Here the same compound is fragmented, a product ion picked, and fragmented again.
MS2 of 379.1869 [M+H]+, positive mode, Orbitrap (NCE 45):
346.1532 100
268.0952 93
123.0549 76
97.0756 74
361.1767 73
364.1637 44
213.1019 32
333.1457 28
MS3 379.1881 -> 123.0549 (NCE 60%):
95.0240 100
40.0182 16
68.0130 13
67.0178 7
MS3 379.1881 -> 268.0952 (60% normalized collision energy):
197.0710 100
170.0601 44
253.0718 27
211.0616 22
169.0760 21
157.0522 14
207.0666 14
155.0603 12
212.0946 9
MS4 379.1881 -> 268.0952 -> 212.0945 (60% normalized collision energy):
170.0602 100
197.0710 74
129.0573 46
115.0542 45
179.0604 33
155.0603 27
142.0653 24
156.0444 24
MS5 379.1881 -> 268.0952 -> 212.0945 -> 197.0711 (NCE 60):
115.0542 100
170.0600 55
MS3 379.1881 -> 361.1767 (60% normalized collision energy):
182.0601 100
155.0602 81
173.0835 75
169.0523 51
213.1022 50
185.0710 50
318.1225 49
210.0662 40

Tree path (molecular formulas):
C20H23N6O2+ -(C14H16N4O)-> C6H7N2O+
C20H23N6O2+ -(C6H11N2)-> C14H12N4O2+ -(CN2O)-> C13H12N2O+ -(CH3)-> C12H9N2O+
C20H23N6O2+ -(H2O)-> C20H21N6O+
Predicted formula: C20H22N6O2
What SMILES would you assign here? CCn1nccc1C(=O)Nc1cc(-c2cc3c(OC)cccc3n2CC)[nH]n1
Title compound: 1-ethyl-N-[3-(1-ethyl-4-methoxy-1H-indol-2-yl)-1H-pyrazol-5-yl]-1H-pyrazole-5-carboxamide
